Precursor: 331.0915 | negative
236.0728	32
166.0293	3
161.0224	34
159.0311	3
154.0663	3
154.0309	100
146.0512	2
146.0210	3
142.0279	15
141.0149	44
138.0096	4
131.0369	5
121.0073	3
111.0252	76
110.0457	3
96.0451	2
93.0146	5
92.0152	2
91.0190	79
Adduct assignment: [M-H]-. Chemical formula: C14H15F3N2O4. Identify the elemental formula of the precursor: C14H14F3N2O4-. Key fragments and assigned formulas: 236.0728 C12H11FNO3-, 161.0224 C7H4F3O-, 154.0309 C7H5FNO2-, 142.0279 C9H4NO-, 111.0252 C6H4FO-, 93.0146 C6H2F-, 91.0190 C6H3O-. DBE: 7. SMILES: NC(=O)C1(O)CCN(C(=O)c2ccc(OC(F)F)cc2F)CC1. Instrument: Bruker timsTOF Pro 2. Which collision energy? 60 eV. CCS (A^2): 178.4.
